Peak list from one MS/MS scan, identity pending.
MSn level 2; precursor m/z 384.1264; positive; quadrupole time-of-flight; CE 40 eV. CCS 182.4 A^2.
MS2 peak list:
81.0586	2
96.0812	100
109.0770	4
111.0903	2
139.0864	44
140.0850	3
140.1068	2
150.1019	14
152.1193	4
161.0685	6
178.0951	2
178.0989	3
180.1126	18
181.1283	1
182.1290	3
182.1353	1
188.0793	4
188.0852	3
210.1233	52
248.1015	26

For [M+Na]+ the neutral molecule weighs 384.1264 - 22.9892 = 361.1372.
Of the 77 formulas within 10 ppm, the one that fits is C14H18F3N5O3 (+2.8 ppm, RDBE 7).
Candidate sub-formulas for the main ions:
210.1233 C10H16N3O2+, loss of C4H2F3N2NaO
188.0793 C8H11N3NaO+, loss of C6H7F3N2O2
180.1126 C9H14N3O+, loss of C5H4F3N2NaO2
161.0685 C7H10N2NaO+, loss of C7H8F3N3O2
150.1019 C8H12N3+, loss of C6H6F3N2NaO3
139.0864 C7H11N2O+, loss of C7H7F3N3NaO2
96.0812 C6H10N+, loss of C8H8F3N4NaO3
Matched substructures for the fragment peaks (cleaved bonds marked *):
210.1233 *C1CCCCN1Cc1nc(COC)no1
96.0812 *CN1CCCCC1*
Formula C14H18F3N5O3 - structure C1CCC(c2nnc(CC(F)(F)F)o2)N(Cc2nc(COC)no2)C1.
